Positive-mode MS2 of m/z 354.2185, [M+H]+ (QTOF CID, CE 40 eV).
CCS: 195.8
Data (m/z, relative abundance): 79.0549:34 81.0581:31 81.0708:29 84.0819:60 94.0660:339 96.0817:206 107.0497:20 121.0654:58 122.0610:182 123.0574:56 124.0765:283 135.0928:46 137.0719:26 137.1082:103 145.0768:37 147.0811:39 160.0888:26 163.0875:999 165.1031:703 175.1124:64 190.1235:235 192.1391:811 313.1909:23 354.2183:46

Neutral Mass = 353.2103
Precursor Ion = C21H28N3O2+
Fragments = 192.1391 C12H18NO+, 165.1031 C9H13N2O+, 163.0875 C9H11N2O+
Diagnostic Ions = 84.0819 = tetrahydropyridinium (piperidine type)
Formula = C21H27N3O2
Rdbe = 10
Groups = amide, methoxy, benzene ring, piperidine, pyrimidine
Smiles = COc1cccc(C2CCN(C(=O)c3cnc(C)nc3C(C)C)CC2)c1
